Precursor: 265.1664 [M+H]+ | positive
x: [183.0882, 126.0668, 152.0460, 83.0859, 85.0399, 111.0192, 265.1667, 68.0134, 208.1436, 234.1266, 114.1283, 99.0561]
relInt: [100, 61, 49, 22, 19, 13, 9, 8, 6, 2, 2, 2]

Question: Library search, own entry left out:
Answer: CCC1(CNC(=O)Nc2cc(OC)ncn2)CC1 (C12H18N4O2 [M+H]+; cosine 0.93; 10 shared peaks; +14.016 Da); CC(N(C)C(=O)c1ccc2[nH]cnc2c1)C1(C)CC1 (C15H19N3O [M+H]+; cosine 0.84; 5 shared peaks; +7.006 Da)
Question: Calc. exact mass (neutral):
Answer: 264.1586
Question: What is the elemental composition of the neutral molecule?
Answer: C13H20N4O2
Question: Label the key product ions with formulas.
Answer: 183.0882 C7H11N4O2+; 152.0460 C6H6N3O2+; 126.0668 C5H8N3O+
Question: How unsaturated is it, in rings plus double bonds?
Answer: 6
Question: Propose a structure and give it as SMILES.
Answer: CN(C(=O)Nc1cc(OC)ncn1)C(C)C1(C)CC1
Question: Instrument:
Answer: Bruker timsTOF Pro 2
Question: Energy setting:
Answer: 20/40/60 eV combined
Question: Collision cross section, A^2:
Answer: 160.6
